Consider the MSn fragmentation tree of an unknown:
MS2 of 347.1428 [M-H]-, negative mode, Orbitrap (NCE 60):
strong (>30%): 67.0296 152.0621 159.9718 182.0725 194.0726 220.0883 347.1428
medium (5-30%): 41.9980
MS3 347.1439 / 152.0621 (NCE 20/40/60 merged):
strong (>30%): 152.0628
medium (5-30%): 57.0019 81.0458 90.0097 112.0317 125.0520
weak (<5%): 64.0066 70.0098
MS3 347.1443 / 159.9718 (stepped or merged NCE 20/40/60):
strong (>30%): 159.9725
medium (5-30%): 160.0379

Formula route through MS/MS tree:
C16H17F2N6O-, minus C9H10FN3O gives C7H7FN3-
- Provide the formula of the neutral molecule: C16H18F2N6O
- Structure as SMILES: CCc1nc(N2CC3CN(c4ncc(F)cn4)CC3C2)[nH]c(=O)c1F
